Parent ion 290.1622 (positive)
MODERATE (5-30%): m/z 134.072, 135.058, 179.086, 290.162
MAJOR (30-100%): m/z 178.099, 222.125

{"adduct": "[M+H]+", "candidate_formulas": "C9H22F3N5S (+0.4 ppm), C12H24N3O3P (-2.1 ppm), C14H19N5O2 (+3.6 ppm), C11H23ClF3N3 (+5.8 ppm); 14 CHNOPSFCl formulas within 10 ppm", "formula": "C14H19N5O2", "fragments": "222.125 C11H16N3O2+, 178.099 C9H12N3O+, 134.072 C7H8N3+", "name": "rac-(5R,7S)-N-[2-(1H-imidazol-1-yl)ethyl]-5,7-dimethyl-1H,4H,5H,7H-pyrano[3,4-c]pyrazole-3-carboxamide", "smiles": "CC1Cc2c(C(=O)NCCn3ccnc3)n[nH]c2C(C)O1", "instrument": "Bruker timsTOF Pro 2", "collision_energy": "20/40/60 eV combined", "ccs": "174.3"}
